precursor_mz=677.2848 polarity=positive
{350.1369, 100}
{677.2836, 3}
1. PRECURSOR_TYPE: [2M+Na]+
2. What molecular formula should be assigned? C19H21NO4
3. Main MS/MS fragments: 350.1369 C19H21NNaO4+
4. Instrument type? Bruker timsTOF Pro 2
5. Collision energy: 20 eV
6. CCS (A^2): 248.6
